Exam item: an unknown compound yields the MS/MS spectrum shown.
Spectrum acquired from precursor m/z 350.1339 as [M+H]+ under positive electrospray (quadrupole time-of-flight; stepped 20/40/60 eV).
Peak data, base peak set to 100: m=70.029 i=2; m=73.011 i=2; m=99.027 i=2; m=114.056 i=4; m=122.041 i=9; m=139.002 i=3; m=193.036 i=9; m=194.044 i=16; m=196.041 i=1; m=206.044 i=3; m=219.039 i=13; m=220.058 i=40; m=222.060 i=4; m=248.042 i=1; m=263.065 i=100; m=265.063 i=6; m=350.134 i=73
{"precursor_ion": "C17H21FN3O2S+", "fragments": "263.065 C13H12FN2OS+, 219.039 C11H8FN2S+, 194.044 C10H9FNS+, 193.036 C10H8FNS+, 114.056 C5H8NO2+", "formula": "C17H20FN3O2S", "smiles": "c1(C(C)NC(=O)N2CCOCC2)sc(-c2ccc(F)cc2)nc1C", "name": "N-{1-[2-(4-fluorophenyl)-4-methyl-1,3-thiazol-5-yl]ethyl}morpholine-4-carboxamide"}
